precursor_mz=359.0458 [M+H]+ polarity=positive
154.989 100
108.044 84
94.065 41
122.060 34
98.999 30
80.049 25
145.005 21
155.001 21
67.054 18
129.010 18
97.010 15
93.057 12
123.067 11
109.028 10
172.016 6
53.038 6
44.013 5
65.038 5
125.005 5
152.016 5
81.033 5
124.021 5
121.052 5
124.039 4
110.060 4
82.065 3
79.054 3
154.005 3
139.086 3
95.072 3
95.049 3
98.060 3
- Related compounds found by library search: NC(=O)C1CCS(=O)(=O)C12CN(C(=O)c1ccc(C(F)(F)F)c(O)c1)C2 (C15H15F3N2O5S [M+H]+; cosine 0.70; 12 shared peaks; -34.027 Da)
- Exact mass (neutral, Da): 358.0390
- Possible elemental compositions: C17H12Cl2N4O (-0.8 ppm), C14H15ClN2O5S (-1.4 ppm), C20H10ClF3O (+3.6 ppm); 83 CHNOPSFCl formulas within 5 ppm
- Which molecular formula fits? C14H15ClN2O5S
- Identify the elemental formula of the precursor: C14H16ClN2O5S+
- Peak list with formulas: 154.989 C7H4ClO2+; 129.010 C6H6ClO+; 122.060 C7H8NO+; 108.044 C6H6NO+; 98.999 C5H4Cl+; 94.065 C6H8N+; 80.049 C5H6N+; 67.054 C5H7+
- Identified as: 2-(4-chloro-3-hydroxybenzoyl)-5,5-dioxo-5lambda6-thia-2-azaspiro[3.4]octane-8-carboxamide
- Putative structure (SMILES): NC(=O)C1CCS(=O)(=O)C12CN(C(=O)c1ccc(Cl)c(O)c1)C2
- Instrument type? Orbitrap ID-X
- Which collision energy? NCE 60%
